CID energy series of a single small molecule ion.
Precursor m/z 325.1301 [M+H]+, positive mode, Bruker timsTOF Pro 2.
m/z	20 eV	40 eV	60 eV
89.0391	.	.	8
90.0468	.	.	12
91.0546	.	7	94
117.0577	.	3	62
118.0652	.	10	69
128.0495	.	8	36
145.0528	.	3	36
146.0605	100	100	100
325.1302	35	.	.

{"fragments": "146.0605 C9H8NO+, 128.0495 C9H6N+, 118.0652 C8H8N+, 117.0577 C8H7N+, 91.0546 C7H7+, 90.0468 C7H6+", "formula": "C17H16N4O3", "smiles": "O=C(NCc1ccc2c(c1)CNC2=O)c1cc(=O)[nH]c(C2CC2)n1"}
